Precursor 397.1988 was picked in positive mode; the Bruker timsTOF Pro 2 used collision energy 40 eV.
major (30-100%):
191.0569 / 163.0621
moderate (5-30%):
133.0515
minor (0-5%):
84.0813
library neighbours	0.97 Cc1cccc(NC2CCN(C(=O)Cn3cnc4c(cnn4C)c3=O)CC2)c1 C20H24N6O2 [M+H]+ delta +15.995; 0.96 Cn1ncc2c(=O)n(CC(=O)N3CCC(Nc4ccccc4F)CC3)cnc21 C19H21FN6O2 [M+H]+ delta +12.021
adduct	[M+H]+
neutral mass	396.1910
candidate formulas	C20H24N6O3 (+1.4 ppm), C25H29FOS (-2.0 ppm), C19H29ClN4O3 (-3.3 ppm), C13H29N6O6P (+7.3 ppm), C23H25F5 (+9.8 ppm); 86 CHNOPSFCl formulas within 10 ppm
formula	C20H24N6O3
precursor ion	C20H25N6O3+
fragments	191.0569 C8H7N4O2+, 163.0621 C7H7N4O+, 133.0515 C6H5N4+, 84.0813 C5H10N+
diagnostic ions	84.0813 = tetrahydropyridinium (piperidine type)
rdbe	12
groups	amide, methoxy, aniline nitrogen, benzene ring, piperidine, pyrazole, pyrimidine
smiles	COc1cccc(NC2CCN(C(=O)Cn3cnc4c(cnn4C)c3=O)CC2)c1
